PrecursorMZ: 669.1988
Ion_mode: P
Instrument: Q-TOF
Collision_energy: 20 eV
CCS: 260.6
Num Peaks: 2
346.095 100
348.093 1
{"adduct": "[2M+Na]+", "formula": "C13H17N5O3S", "precursor_ion": "C26H34N10NaO6S2+"}
